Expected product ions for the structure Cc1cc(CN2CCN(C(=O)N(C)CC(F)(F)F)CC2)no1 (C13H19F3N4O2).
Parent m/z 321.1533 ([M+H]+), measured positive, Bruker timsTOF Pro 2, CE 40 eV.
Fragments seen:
238.1167	53
208.1087	16
183.0746	26
166.0983	9
140.0328	100
125.0719	55
97.0767	27
90.0356	27
CCS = 169.2
